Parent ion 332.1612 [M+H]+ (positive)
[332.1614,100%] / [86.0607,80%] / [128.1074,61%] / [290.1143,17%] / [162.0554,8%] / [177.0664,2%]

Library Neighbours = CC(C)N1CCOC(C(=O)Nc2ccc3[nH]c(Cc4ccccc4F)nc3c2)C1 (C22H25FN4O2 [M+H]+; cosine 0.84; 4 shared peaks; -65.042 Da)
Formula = C17H21N3O4
Fragments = 290.1143 C14H16N3O4+, 128.1074 C7H14NO+, 86.0607 C4H8NO+
Smiles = COC(=O)c1ccc(-c2noc(C3CN(C(C)C)CCO3)n2)cc1
Instrument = Bruker timsTOF Pro 2
Collision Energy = stepped 20/40/60 eV
Ccs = 192.5
